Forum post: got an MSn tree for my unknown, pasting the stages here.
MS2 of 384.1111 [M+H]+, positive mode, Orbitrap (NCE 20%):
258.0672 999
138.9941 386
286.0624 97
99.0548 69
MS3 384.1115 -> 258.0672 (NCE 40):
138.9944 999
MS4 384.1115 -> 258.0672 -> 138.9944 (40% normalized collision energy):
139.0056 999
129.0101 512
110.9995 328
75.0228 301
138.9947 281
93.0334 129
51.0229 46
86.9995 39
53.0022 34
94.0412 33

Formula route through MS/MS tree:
C20H19ClN3O3+ -(C5H6N2O2)-> C15H13ClNO+ -(C8H9N)-> C7H4ClO+
Which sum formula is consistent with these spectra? C20H18ClN3O3. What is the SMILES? Cc1cc(NC(=O)C(Cc2ccccc2)NC(=O)c2ccccc2Cl)no1.
